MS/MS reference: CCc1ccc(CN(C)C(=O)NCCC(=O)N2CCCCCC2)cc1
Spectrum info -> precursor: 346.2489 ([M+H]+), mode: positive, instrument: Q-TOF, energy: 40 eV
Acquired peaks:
productMz=119.0860, rel_int=999
productMz=197.1293, rel_int=692
productMz=154.1233, rel_int=448
productMz=100.1125, rel_int=300
productMz=126.0917, rel_int=94
productMz=91.0544, rel_int=82
productMz=117.0701, rel_int=41
productMz=98.0966, rel_int=31
